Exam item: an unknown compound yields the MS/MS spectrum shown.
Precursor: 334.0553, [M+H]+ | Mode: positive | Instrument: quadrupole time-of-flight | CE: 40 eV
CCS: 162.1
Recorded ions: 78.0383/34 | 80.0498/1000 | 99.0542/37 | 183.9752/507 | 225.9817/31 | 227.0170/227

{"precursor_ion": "C15H17BrN3O+", "fragments": "227.0170 C9H12BrN2+; 183.9752 C7H7BrN+; 80.0498 C5H6N+", "formula": "C15H16BrN3O", "smiles": "O=C1NCCN(Cc2cc[nH]c2)C1c1ccccc1Br", "name": "3-(2-bromophenyl)-4-[(1H-pyrrol-3-yl)methyl]piperazin-2-one"}
